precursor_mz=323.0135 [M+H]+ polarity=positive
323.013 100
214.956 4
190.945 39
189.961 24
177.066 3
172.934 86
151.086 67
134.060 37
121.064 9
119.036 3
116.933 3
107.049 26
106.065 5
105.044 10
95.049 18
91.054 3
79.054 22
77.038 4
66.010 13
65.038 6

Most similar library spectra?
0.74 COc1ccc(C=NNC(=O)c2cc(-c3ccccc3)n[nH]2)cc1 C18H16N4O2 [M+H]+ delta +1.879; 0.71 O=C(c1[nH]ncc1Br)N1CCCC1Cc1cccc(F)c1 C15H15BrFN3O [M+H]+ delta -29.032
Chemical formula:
C12H11BrN4O2
Precursor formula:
C12H12BrN4O2+
Assign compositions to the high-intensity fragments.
189.961 C4H5BrN3O+, 172.934 C4H2BrN2O+, 151.086 C8H11N2O+, 134.060 C8H8NO+, 107.049 C7H7O+
Contained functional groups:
amide; methoxy; benzene ring; pyrazole; aryl bromide
What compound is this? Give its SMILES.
COc1ccccc1C=NNC(=O)c1[nH]ncc1Br
Instrument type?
Orbitrap ID-X
CE:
NCE 20/30/60 merged
